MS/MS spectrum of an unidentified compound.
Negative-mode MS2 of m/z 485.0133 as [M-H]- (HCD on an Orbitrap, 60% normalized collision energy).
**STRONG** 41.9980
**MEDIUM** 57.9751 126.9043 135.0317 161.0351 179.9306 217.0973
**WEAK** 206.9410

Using [M-H]-, the arithmetic 485.0133 + 1.0073 gives 486.0206 Da for M.
The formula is C17H19IN4O3S (-3.5 ppm, RDBE 10).
Main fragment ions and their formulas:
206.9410 C4H4IN2-, loss of C13H14N2O3S
126.9043 I-, loss of C17H18N4O3S; iodide
57.9751 CNS-, loss of C16H18IN3O3
41.9980 CNO-, loss of C16H18IN3O2S; cyanate
Rough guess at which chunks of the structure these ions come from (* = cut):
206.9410 *c1c(I)cnn1C
Name: butyl 4-({[(4-iodo-1-methyl-1H-pyrazol-5-yl)carbonyl]carbamothioyl}amino)benzoate; Formula: C17H19IN4O3S; SMILES: CCCCOC(=O)c1ccc(NC(=S)NC(=O)c2c(I)cnn2C)cc1
